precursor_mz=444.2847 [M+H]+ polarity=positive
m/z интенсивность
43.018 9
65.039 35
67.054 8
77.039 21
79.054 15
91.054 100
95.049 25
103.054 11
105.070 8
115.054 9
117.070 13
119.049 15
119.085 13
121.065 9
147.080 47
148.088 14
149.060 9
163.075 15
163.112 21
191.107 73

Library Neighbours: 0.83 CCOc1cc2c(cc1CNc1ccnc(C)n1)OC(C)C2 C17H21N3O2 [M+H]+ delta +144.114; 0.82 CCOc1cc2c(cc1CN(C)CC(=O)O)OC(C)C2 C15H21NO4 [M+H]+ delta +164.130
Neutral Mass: 443.2784
Candidate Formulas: C20H38ClN7O2 (-0.3 ppm), C25H37N3O4 (-2.2 ppm), C17H39ClFN7O3 (-2.9 ppm), C21H41N5OS2 (+4.9 ppm); 31 CHNOPSFCl formulas within 5 ppm
Formula: C25H37N3O4
Diagnostic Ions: 91.054 = benzyl/tropylium; 77.039 = phenyl
Groups: amide, urea, benzene ring, piperidine
Smiles: CCOc1cc2c(cc1CNC(=O)N1CCC(CC(=O)NC3CCCC3)CC1)OC(C)C2
Instrument: Orbitrap ID-X, MSn scans merged into one pseudo-MS2
Collision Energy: merged NCE 15/20/30/40/60
